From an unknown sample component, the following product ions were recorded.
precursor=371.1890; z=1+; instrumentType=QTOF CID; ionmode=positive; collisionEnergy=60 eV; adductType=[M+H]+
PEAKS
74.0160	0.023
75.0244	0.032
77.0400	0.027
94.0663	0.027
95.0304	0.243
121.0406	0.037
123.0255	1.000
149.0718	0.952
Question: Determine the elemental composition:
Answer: C20H23FN4O2
Question: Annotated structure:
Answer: O=C(NC1CCN(C(=O)c2ccccc2F)CC1)c1[nH]nc2c1CCCC2
